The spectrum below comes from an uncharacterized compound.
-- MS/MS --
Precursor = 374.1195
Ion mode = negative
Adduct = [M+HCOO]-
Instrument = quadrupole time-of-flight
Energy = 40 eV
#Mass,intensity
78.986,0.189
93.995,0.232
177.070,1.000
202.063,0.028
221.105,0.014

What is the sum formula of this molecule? C14H20FN3O3S
Deduced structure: CS(=O)(=O)N1CCC(NC(=O)NCc2ccccc2F)CC1
